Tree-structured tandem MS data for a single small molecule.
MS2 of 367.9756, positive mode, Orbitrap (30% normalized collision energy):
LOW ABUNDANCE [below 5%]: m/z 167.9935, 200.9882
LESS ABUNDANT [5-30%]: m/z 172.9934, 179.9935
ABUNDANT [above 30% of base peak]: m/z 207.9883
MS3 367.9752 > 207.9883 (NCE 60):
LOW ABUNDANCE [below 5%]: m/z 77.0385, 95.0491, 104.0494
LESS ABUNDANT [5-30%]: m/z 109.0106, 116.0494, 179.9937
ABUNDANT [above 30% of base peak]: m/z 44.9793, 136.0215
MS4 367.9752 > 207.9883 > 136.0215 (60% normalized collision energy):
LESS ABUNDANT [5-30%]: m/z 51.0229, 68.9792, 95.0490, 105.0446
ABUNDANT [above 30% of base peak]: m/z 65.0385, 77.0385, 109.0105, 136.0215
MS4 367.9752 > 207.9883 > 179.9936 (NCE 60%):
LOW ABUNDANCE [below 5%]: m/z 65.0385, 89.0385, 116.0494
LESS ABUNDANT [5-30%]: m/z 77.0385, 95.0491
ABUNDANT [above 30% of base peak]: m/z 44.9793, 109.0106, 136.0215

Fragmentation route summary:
C14H11ClN3OS3+ -(C5H5ClN2S)-> C9H6NOS2+ -(C2OS)-> C7H6NS+
C14H11ClN3OS3+ -(C5H5ClN2S)-> C9H6NOS2+ -(CO)-> C8H6NS2+
- What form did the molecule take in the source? [M+H]+
- Elemental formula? C14H10ClN3OS3
- Inferred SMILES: c1cccc2sc(SCC(=O)NN=Cc3ccc(Cl)s3)nc12
